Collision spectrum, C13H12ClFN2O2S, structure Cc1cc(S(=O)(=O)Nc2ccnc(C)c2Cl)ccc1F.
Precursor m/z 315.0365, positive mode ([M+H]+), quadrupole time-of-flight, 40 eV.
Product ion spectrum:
80.0499/22, 83.0298/30, 106.0529/26 = C6H6N2+, 107.0609/252 = C6H7N2+, 109.0454/375 = C7H6F+, 114.0111/41 = C5H5ClN+, 115.0189/188, 137.0513/26, 142.0301/999, 315.0377/28 = C13H13ClFN2O2S+
